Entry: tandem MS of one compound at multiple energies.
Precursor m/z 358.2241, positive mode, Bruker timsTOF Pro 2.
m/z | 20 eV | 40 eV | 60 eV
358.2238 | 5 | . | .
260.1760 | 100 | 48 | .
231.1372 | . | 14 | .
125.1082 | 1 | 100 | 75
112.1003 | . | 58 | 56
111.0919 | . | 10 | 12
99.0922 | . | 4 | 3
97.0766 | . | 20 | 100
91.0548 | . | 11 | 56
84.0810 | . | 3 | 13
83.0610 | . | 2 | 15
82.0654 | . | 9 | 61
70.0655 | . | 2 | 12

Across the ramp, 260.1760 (C15H22N3O+) is the base peak at the low end and 97.0766 (C5H9N2+) at the high end.
ADDUCT: [M+H]+
FRAGMENTS: 260.1760 C15H22N3O+; 125.1082 C7H13N2+; 112.1003 C6H12N2+; 111.0919 C6H11N2+; 97.0766 C5H9N2+; 91.0548 C7H7+; 84.0810 C5H10N+; 83.0610 C4H7N2+
FORMULA: C19H27N5O2
SMILES: CCc1noc(C(C)N2CCN(CC(=O)NCc3ccccc3)CC2)n1
